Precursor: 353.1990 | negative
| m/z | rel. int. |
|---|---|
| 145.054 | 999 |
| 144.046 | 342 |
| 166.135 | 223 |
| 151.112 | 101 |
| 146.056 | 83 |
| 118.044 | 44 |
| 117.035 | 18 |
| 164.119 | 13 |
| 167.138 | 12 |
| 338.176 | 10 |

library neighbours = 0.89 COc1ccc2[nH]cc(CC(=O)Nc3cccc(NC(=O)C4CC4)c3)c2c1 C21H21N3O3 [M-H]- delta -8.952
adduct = [M-H]-
neutral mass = 354.2056
candidate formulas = C17H27FN4O3 (-1.2 ppm), C20H26N4O2 (+2.0 ppm), C16H34O6S (-3.8 ppm), C13H23FN10O (+6.3 ppm), C14H31ClN4O4 (+8.2 ppm); 39 CHNOPSFCl formulas within 10 ppm
formula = C20H26N4O2
smiles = CC(C)CCc1cc(NC(=O)Cc2c[nH]c3ccc(OC)cc23)n(C)n1
instrument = Bruker timsTOF Pro 2
collision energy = 40 eV
ccs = 195.4
